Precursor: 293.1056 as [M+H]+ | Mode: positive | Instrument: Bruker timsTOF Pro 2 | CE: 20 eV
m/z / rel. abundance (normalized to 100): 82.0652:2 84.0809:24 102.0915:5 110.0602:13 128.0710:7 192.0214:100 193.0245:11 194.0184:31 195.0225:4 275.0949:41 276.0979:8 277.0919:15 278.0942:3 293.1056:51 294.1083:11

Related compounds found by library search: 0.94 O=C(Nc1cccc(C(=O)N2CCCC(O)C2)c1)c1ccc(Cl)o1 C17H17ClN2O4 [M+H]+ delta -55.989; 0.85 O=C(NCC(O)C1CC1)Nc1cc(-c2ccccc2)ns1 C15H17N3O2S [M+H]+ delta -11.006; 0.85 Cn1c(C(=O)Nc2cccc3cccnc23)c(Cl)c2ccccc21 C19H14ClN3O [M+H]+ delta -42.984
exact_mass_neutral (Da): 292.0979
What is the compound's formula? C15H17ClN2O2
Identify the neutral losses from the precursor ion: H2O (water) to 275.0949
Elucidated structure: Cc1[nH]c2ccc(Cl)cc2c1C(=O)N1CCC(C)(O)C1
